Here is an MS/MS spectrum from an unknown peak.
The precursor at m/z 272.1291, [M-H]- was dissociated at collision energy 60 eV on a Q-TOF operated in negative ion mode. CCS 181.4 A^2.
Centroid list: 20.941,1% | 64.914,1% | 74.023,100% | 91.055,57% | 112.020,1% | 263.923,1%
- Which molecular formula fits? C16H19NO3
- Report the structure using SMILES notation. O=C(O)CN(CCc1ccccc1)C(=O)C1CC=CC1
